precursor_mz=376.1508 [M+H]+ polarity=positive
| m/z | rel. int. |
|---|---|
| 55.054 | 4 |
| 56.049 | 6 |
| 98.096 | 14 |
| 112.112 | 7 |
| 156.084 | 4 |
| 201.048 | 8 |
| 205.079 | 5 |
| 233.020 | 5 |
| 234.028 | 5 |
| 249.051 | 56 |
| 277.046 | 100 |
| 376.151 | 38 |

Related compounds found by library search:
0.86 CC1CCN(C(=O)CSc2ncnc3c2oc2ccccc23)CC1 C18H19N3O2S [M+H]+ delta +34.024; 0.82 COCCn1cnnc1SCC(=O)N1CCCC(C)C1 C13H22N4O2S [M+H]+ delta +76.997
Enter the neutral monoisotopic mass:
375.1439
What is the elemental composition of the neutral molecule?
C19H25N3OS2
Predicted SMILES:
C1(C)CCN(C(=O)CSc2ncnc3sc4c(c23)CCC(C)C4)CC1
Which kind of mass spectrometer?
Orbitrap ID-X
Collision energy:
NCE 20/45/60 merged
